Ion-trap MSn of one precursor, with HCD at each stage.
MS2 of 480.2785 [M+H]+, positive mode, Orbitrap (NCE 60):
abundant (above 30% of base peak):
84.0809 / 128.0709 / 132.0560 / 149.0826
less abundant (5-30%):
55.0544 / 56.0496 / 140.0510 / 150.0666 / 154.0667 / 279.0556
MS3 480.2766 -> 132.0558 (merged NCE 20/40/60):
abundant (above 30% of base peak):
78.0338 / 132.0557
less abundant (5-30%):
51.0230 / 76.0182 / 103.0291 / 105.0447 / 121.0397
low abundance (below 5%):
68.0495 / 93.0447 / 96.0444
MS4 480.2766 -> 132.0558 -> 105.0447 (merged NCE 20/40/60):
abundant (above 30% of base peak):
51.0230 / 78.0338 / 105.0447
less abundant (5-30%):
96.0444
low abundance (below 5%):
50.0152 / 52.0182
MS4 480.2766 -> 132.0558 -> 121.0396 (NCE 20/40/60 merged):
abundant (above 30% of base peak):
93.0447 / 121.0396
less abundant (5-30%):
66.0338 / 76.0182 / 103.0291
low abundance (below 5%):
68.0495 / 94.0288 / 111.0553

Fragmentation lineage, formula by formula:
C27H35FN5O2+ -(C20H29FN2O2)-> C7H6N3+ -(CHN)-> C6H5N2+
formula	C27H34FN5O2
smiles	CN1C(=O)C(F)=CC2(C)C3CCC4(C)C(C(=O)NCc5nc6ncccc6[nH]5)CCC4C3CCC12
